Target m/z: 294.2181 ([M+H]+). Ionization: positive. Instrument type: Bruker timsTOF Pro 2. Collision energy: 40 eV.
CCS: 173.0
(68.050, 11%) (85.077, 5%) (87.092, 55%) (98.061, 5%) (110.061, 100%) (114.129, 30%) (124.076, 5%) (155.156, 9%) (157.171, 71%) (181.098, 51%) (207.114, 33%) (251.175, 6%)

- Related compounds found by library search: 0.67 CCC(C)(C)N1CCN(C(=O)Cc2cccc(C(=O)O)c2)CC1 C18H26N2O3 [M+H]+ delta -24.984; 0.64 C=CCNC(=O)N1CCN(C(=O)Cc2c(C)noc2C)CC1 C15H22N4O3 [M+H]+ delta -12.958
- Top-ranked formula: C16H27N3O2
- Best-matching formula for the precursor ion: C16H28N3O2+
- Unsaturation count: 5
- Deduced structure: CCC(C)CN1CCN(C(=O)Cc2c(C)noc2C)CC1
- Identified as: 2-(3,5-dimethyl-1,2-oxazol-4-yl)-1-[4-(2-methylbutyl)piperazin-1-yl]ethan-1-one
